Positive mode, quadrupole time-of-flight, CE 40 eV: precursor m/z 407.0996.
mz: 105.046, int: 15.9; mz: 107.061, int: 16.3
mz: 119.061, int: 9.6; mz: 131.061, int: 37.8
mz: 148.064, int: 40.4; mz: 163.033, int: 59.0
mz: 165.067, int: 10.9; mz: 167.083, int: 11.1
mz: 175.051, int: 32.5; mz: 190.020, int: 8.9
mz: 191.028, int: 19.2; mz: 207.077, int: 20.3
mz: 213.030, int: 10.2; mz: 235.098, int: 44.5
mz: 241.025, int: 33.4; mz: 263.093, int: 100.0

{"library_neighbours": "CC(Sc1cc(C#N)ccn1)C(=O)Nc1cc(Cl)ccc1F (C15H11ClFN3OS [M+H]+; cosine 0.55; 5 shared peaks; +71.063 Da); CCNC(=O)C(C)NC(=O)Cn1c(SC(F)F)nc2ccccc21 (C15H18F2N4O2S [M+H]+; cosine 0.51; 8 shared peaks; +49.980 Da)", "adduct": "[M+H]+", "formula": "C18H16F2N4O3S", "groups": "ester; amide; methoxy; thioether; benzene ring; pyridine; imidazole", "smiles": "COC(=O)C(NC(=O)Cn1c(SC(F)F)nc2ccccc21)c1ccccn1", "name": "methyl 2-(2-{2-[(difluoromethyl)sulfanyl]-1H-1,3-benzodiazol-1-yl}acetamido)-2-(pyridin-2-yl)acetate"}
